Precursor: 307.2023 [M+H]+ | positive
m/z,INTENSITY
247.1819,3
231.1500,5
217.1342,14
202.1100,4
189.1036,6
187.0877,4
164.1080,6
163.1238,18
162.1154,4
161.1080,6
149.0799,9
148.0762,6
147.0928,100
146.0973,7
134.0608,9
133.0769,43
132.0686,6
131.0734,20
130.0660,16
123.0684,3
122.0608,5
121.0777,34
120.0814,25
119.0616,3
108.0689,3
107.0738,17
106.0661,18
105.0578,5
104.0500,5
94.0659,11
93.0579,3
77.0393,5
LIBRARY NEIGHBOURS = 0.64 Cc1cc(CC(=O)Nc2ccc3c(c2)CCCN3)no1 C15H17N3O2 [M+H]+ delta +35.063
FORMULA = C17H26N2O3
SMILES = CCC(Nc1ccc(C)c(NC(=O)C(C)(C)C)c1)C(=O)OC
INSTRUMENT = Bruker timsTOF Pro 2
COLLISION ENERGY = 60 eV
CCS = 180.8
